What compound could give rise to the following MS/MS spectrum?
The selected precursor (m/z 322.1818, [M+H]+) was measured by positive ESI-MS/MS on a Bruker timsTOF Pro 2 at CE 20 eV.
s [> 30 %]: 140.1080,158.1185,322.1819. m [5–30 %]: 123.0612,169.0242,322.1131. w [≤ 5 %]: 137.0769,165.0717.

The [M+H]+ assignment implies a neutral mass of 322.1818 - 1.0073 = 321.1745 Da.
Of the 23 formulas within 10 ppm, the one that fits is C18H24FNO3 (+1.6 ppm, RDBE 7).
Which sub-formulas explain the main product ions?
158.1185 C8H16NO2+, loss of C10H9FO
140.1080 C8H14NO+, loss of C10H11FO2
123.0612 C8H8F+, loss of C10H17NO3
Our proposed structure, CC(CC(=O)N1CCCCC1CCC(=O)O)c1cccc(F)c1, matches the formula C18H24FNO3.
